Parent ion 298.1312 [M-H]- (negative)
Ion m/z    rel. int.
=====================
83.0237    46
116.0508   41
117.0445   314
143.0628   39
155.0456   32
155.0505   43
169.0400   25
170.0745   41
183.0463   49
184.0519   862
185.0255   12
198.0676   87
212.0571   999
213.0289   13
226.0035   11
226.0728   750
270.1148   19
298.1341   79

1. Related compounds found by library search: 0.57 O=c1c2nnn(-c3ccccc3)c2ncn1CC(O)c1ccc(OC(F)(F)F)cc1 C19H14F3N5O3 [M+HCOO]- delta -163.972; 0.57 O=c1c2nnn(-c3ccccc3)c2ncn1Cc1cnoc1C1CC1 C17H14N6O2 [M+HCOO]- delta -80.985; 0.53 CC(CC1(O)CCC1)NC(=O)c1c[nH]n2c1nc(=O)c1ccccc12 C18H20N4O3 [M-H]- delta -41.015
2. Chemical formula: C15H17N5O2
3. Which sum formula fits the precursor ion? C15H16N5O2-
4. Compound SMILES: CC(C)C(O)Cn1cnc2c(nnn2-c2ccccc2)c1=O
5. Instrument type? Bruker timsTOF Pro 2
6. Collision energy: stepped 20/40/60 eV
7. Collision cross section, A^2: 185.7
